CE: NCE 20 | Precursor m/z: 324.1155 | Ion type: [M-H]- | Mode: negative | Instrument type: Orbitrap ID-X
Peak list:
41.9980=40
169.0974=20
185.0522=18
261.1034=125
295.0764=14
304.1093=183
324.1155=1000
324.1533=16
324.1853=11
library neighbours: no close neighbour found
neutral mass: 325.1238
formula: C15H17F2N3O3
smiles: CCC1(CC)NC(=O)N(CC(=O)Nc2ccc(F)cc2F)C1=O
name: 2-(4,4-diethyl-2,5-dioxoimidazolidin-1-yl)-N-(2,4-difluorophenyl)acetamide
